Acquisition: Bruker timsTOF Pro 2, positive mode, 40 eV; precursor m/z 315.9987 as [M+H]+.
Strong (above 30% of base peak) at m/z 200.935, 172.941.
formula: C12H11BrFNO3
precursor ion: C12H12BrFNO3+
smiles: O=C(O)C1CCCN1C(=O)c1cc(F)cc(Br)c1
